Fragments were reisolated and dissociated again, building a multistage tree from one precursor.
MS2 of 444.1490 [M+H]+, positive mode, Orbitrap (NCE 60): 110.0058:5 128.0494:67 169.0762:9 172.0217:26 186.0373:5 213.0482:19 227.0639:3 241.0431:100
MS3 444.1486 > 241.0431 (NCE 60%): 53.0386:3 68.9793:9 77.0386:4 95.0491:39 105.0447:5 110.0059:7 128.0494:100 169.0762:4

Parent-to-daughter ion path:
C24H22N5O2S+ -(C11H13N3O)-> C13H9N2OS+
1. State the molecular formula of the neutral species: C24H21N5O2S
2. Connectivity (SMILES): c1ccc(-n2c(=O)c(NC(=O)c3cc4c(C)nn(-c5ccccc5)c4s3)c(C)n2C)cc1
